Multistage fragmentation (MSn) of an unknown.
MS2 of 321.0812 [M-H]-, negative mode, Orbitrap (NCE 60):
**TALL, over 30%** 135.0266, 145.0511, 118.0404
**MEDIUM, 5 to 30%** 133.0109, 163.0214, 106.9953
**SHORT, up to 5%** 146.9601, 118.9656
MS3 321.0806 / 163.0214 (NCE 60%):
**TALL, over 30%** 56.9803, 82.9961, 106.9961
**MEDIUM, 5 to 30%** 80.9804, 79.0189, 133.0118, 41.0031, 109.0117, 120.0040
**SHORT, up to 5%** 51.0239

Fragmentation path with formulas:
C17H13N4OS-, minus C8H6N4 gives C9H7OS-
{"formula": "C17H14N4OS", "smiles": "c1coc(C(CNc2ncnc3ncccc23)c2ccsc2)c1"}
